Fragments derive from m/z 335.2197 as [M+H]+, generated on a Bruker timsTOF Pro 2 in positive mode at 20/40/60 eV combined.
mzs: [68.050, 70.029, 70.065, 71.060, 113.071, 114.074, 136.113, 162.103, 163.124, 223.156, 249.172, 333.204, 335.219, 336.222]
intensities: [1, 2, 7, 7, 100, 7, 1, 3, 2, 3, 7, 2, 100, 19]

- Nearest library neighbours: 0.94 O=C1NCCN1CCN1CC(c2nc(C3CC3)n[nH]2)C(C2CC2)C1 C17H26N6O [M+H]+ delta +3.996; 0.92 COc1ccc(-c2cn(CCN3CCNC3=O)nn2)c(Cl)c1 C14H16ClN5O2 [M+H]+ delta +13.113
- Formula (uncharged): C16H26N6O2
- Are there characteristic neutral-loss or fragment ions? 70.065 = pyrrolinium (proline/pyrrolidine immonium)
- double_bond_equivalents: 7
- Inferred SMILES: COCc1n[nH]c(C2CN(CCN3CCNC3=O)CC2C2CC2)n1
